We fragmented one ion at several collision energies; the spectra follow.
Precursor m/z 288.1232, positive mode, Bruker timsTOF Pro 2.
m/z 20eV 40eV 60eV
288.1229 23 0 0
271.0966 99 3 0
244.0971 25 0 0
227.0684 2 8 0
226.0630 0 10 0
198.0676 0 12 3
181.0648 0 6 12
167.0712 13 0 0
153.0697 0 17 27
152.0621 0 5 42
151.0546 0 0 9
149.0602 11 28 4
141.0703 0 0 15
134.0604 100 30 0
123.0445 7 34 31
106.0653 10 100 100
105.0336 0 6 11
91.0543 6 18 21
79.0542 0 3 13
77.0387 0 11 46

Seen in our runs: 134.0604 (C8H8NO+) tops the low-energy scan, 106.0653 (C7H8N+) tops the high-energy scan.
- Which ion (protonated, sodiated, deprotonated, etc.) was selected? [M+H]+
- Peak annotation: 271.0966 C16H15O4+, 244.0971 C14H14NO3+, 226.0630 C14H10O3+, 198.0676 C13H10O2+, 181.0648 C13H9O+, 167.0712 C9H11O3+, 153.0697 C12H9+, 152.0621 C12H8+
- What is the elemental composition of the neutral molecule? C16H17NO4
- Output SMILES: NC(=O)c1ccc(COc2ccccc2OCCO)cc1
